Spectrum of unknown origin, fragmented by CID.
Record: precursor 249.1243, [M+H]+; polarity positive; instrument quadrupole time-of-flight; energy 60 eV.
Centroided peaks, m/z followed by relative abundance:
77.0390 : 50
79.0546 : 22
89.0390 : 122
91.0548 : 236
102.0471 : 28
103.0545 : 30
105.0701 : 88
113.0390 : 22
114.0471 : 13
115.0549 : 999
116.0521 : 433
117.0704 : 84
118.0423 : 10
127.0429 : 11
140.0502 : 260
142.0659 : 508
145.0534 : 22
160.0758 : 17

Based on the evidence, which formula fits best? C13H16N2O3. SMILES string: O=C(O)CCNC(=O)N1CCc2ccccc2C1.
